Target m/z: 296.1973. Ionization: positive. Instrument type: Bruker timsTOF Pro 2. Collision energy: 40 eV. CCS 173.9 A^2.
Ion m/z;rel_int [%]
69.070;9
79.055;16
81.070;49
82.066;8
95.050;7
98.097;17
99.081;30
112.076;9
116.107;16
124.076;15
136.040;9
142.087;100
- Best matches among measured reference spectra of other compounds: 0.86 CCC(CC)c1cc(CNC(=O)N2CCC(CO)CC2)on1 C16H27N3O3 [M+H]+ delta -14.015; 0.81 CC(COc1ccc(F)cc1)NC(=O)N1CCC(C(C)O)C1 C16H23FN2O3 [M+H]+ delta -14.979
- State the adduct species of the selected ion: [M+H]+
- Monoisotopic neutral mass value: 295.1896
- Formulas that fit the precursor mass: C15H25N3O3 (+1.5 ppm), C10H26ClN7O (+4.4 ppm), C13H24F3N3O (+9.7 ppm); 14 CHNOPSFCl formulas within 10 ppm
- State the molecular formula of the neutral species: C15H25N3O3
- Determine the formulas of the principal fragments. 142.087 C7H12NO2+; 136.040 C7H6NO2+; 124.076 C7H10NO+; 116.107 C6H14NO+; 99.081 C6H11O+; 98.097 C6H12N+; 81.070 C6H9+; 79.055 C6H7+
- Proposed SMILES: CN(C)C(CNC(=O)N1CCC(CO)CC1)c1ccco1
- Annotated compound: N-[2-(dimethylamino)-2-(furan-2-yl)ethyl]-4-(hydroxymethyl)piperidine-1-carboxamide
